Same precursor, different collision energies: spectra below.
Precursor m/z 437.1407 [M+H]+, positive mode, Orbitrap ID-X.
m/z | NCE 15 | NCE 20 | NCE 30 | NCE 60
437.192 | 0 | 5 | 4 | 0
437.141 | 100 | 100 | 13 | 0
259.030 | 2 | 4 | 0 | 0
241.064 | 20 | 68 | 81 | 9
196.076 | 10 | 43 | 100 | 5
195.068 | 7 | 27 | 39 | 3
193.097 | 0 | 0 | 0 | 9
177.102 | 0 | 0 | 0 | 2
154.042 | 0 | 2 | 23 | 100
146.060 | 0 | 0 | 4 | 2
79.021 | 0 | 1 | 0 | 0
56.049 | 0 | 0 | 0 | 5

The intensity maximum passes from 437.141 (C20H26ClN4O3S+) at low energy to 154.042 (C8H9ClN+) at high energy.
formula	C20H25ClN4O3S
smiles	CCN1CCCn2cc(S(=O)(=O)N3CCN(c4ccc(Cl)cc4)CC3)cc2C1=O
name	8-{[4-(4-CHLOROPHENYL)PIPERAZIN-1-YL]SULFONYL}-2-ETHYL-1H,2H,3H,4H,5H-PYRROLO[1,2-A][1,4]DIAZEPIN-1-ONE
